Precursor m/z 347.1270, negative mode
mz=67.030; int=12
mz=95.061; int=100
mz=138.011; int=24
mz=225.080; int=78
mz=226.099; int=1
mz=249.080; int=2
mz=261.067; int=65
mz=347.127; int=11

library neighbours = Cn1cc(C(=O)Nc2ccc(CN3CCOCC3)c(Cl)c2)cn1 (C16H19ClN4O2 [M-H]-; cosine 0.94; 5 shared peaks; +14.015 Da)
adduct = [M-H]-
neutral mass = 348.1353
formula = C17H21ClN4O2
fragments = 225.080 C11H14ClN2O-; 138.011 C7H5ClN-; 95.061 C5H7N2-; 67.030 C3H3N2-
groups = amide; tertiary amine; benzene ring; morpholine; pyrazole; aryl chloride
smiles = CCn1cc(C(=O)Nc2ccc(CN3CCOCC3)c(Cl)c2)cn1
instrument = Bruker timsTOF Pro 2
collision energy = 40 eV
ccs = 193.9
